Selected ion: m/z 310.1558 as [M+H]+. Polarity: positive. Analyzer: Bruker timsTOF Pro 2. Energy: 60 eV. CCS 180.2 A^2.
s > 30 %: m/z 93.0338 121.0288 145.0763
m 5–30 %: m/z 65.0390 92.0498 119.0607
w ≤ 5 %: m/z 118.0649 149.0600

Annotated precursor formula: C18H20N3O2+. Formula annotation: C18H19N3O2. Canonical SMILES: CCOc1ccc(C(=O)NCCc2nc3ccccc3[nH]2)cc1.
